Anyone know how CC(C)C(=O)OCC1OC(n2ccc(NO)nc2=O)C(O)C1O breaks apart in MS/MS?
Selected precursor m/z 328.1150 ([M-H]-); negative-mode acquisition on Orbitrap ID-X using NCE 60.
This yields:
**over 30%** 41.9981 [CNO-], 108.0324 [C5H4N2O-], 81.0328 [C3H3N3-], 67.0297 [C3H3N2-], 41.0141, 87.0447 [C4H7O2-]
**5 to 30%** 126.0304 [C4H4N3O2-], 52.0188, 68.0137, 95.0247 [C4H3N2O-], 44.9978 [CHO2-], 83.0246, 110.0117 [C4H2N2O2-], 65.0141 [C3HN2-], 82.0407 [C3H4N3-], 82.0168, 125.0353 [C5H5N2O2-], 50.0032, 94.0406 [C4H4N3-], 43.0185 [C2H3O-]
